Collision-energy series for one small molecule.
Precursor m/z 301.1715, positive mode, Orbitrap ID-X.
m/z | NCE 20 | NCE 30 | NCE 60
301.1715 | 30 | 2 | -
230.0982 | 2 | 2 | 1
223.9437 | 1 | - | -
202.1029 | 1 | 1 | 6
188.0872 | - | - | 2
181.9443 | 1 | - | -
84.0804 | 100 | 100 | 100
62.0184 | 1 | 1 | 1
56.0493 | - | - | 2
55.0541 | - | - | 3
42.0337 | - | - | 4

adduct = [M+H]+
fragments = 84.0804 C5H10N+
formula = C18H21FN2O
class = Pyrroles / Substituted pyrroles
smiles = c1cc(-n2c(C)cc(C(=O)CN3CCCC3)c2C)ccc1F
